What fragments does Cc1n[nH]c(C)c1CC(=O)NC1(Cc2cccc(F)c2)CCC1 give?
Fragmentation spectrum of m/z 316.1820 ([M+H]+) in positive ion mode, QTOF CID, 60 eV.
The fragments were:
Large (> 30 %) at m/z 109.046 / 109.077.
Medium (5–30 %) at m/z 68.051 / 83.030 / 115.055 / 135.061 / 137.071.
Small (≤ 5 %) at m/z 82.066 / 133.046 / 152.088.
